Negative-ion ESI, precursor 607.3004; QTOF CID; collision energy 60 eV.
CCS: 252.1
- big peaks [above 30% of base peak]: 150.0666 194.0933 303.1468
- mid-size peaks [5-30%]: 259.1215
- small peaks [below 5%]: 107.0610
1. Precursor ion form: [2M-H]-
2. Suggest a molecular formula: C15H20N4O3
3. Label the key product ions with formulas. 303.1468 C15H19N4O3-; 259.1215 C13H15N4O2-; 194.0933 C9H12N3O2-; 150.0666 C7H8N3O-; 107.0610 C6H7N2-
4. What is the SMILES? o1nc(C)c(CNC(=O)c2n[nH]c3c2CC(C)OC3C)c1C
